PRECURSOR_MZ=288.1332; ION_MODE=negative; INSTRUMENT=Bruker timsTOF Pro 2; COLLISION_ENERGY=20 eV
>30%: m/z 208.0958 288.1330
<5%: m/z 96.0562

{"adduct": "[M-H]-", "formula": "C13H18F3N3O", "precursor_ion": "C13H17F3N3O-", "groups": "amide; imidazole; trifluoromethyl", "smiles": "O=C(CC1CCC(C(F)(F)F)CC1)NCc1ncc[nH]1", "name": "N-[(1H-imidazol-2-yl)methyl]-2-[4-(trifluoromethyl)cyclohexyl]acetamide"}
